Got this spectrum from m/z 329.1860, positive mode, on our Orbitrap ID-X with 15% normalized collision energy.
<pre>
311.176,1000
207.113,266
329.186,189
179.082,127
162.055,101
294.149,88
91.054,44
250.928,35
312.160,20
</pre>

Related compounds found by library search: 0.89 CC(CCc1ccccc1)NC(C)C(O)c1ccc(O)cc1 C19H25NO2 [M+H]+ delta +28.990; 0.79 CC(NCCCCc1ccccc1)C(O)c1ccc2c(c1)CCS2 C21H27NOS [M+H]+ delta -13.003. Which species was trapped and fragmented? [M+H]+. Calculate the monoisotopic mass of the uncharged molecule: 328.1787. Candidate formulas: C19H24N2O3 (+0.1 ppm), C10H26FN6O3P (-0.2 ppm), C11H26ClFN6O2 (-0.8 ppm), C11H28N4O5S (+2.1 ppm), C16H31ClF2S (-4.8 ppm); 19 CHNOPSFCl formulas within 5 ppm. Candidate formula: C19H24N2O3. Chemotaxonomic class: Benzoic acids and derivatives. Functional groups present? amide; phenol; alcohol; secondary amine; benzene ring. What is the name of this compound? labetalol. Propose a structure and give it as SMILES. CC(CCc1ccccc1)NCC(O)c1ccc(O)c(C(N)=O)c1.
